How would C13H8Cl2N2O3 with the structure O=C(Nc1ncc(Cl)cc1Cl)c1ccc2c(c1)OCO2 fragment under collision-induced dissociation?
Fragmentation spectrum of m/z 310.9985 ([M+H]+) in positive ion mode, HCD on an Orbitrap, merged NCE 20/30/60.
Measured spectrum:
149.0229 (100, C8H5O3+), 310.9984 (37, C13H9Cl2N2O3+), 65.0383 (7, C5H5+), 121.0281 (6, C7H5O2+), 139.0387 (5), 292.9881 (3, C13H7Cl2N2O2+)
